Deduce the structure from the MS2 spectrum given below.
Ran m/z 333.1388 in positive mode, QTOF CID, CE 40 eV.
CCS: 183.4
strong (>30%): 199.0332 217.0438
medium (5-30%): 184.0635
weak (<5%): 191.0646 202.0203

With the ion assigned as [M+H]+, the free molecule has mass 333.1388 - 1.0073 = 332.1315.
Formula: C16H20N4O2S, +2.5 ppm, RDBE 9 (one of 66 candidates at 10 ppm).
Going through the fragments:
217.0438 C11H9N2OS+, loss of C5H12N2O
199.0332 C11H7N2S+, loss of C5H14N2O2
Candidate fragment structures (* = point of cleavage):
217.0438 *C(=O)Nc1cccnc1-c1ccc(C)s1
Formula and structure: C16H20N4O2S; c1(C)ccc(-c2ncccc2NC(=O)NC(C)C(=O)N(C)C)s1
